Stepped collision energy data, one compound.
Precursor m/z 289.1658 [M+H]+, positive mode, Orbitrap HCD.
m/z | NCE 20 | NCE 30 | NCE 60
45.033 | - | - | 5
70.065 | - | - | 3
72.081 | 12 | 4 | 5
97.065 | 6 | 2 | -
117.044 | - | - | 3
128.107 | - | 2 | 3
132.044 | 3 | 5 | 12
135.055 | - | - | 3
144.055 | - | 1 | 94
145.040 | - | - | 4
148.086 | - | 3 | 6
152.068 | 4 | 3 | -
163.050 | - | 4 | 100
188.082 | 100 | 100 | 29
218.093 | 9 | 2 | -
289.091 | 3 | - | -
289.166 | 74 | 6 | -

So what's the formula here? C15H20N4O2. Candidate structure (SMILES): CC1COCCN1CCNC(=O)c1cn2ccccc2n1.
